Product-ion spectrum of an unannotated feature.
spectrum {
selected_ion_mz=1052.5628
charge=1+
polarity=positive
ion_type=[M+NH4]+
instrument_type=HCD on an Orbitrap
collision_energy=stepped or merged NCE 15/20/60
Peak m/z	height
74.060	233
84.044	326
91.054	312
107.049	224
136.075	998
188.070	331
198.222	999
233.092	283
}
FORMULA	C47H74N10O16
SMILES	CC(C)CCCCCCCCCC1CC(=O)NC(CC(N)=O)C(=O)NC(Cc2ccc(O)cc2)C(=O)NC(CC(N)=O)C(=O)NC(CO)C(=O)NC(CCC(=O)O)C(=O)NC(CO)C(=O)NC(C(C)O)C(=O)N1
NAME	Bacillomycin Lc 2
